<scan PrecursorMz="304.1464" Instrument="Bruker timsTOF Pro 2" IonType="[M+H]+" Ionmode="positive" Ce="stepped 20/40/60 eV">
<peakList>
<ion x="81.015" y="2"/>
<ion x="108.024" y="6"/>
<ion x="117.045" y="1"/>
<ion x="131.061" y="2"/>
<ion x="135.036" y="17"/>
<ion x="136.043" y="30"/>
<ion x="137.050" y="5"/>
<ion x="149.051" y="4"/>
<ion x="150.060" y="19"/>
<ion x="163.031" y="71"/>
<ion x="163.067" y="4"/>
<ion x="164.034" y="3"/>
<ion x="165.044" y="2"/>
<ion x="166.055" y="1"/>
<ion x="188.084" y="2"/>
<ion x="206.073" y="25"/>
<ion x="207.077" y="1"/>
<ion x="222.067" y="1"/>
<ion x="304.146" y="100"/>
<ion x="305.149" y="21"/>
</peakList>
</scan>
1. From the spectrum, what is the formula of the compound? C16H18FN3O2
2. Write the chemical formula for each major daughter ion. 206.073 C10H9FN3O+; 163.031 C8H4FN2O+; 136.043 C7H5FN2+; 135.036 C7H4FN2+
3. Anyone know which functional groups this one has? amide; benzene ring; morpholine; imidazole; aryl fluoride
4. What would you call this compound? 5-(3-cyclopropyl-3-methylmorpholine-4-carbonyl)-4-fluoro-1H-1,3-benzodiazole
5. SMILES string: CC1(C2CC2)COCCN1C(=O)c1ccc2[nH]cnc2c1F
